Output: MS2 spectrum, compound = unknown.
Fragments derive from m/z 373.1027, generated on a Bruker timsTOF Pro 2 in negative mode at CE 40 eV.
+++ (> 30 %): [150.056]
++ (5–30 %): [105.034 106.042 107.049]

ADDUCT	[M+HCOO]-
FRAGMENTS	150.056 C8H8NO2-; 107.049 C7H7O-; 106.042 C7H6O-; 105.034 C7H5O-
FORMULA	C17H16N2O5
GROUPS	amide; nitro; benzene ring
SMILES	Cc1c(CC(=O)NCc2cccc3c2OCO3)cccc1[N+](=O)[O-]
